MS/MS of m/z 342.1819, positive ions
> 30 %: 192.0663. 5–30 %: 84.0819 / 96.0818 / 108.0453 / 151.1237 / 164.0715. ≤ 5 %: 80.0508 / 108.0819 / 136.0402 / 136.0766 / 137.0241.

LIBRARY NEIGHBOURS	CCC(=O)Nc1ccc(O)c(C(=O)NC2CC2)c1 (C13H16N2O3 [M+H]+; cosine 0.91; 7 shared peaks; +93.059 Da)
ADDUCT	[M+H]+
CANDIDATE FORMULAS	C19H23N3O3 (+2.0 ppm), C17H28NO4P (-2.8 ppm), C13H25F2N3O5 (-4.7 ppm), C9H21F6N7 (-4.8 ppm); 42 CHNOPSFCl formulas within 10 ppm
FORMULA	C19H23N3O3
DIAGNOSTIC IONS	84.0819 = tetrahydropyridinium (piperidine type)
SMILES	CCC(=O)Nc1ccc(O)c(C(=O)N2CCC(n3cccc3)CC2)c1
INSTRUMENT	Bruker timsTOF Pro 2
COLLISION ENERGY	40 eV
CCS	186.2
